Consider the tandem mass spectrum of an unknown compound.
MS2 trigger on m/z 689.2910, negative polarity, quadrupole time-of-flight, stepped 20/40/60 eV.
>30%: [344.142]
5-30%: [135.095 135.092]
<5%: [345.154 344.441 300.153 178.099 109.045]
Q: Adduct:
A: [2M-H]-
Q: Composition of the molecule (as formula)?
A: C18H20FN3O3
Q: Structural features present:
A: carboxylic acid, amide, benzene ring, pyrazole, aryl fluoride
Q: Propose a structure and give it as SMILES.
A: C1CCCC1n1ccc(C(=O)NC(Cc2ccc(F)cc2)C(=O)O)n1
